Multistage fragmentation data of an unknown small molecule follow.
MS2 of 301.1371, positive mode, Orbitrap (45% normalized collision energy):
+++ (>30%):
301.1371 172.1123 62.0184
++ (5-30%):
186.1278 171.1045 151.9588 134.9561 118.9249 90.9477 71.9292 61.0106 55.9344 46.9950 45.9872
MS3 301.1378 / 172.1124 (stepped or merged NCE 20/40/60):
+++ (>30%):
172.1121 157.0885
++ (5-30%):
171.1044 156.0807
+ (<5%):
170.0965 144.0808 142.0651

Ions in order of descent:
C17H21N2OS+, minus C5H7NOS gives C12H14N+
ADDUCT: [M+H]+
FORMULA: C17H20N2OS
SMILES: CCc1ccc2nc(C)cc(C(=O)N3CCSCC3)c2c1
NAME: 6-ETHYL-2-METHYL-4-(THIOMORPHOLINE-4-CARBONYL)QUINOLINE
